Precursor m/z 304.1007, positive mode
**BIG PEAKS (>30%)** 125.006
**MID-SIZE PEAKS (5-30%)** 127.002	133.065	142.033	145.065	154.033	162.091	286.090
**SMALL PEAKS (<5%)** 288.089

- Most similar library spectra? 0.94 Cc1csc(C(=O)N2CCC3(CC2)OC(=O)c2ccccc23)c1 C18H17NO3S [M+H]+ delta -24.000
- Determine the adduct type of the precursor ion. [M+H]+
- From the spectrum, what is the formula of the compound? C16H17NO3S
- Detected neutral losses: H2O (water) to 286.090
- Name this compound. 2-benzyl-3-[(3-methylthiophen-2-yl)formamido]propanoic acid
- Structure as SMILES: c1(CC(CNC(=O)c2sccc2C)C(=O)O)ccccc1
- Instrument: Bruker timsTOF Pro 2
- CE: 20 eV
- CCS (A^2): 164.7
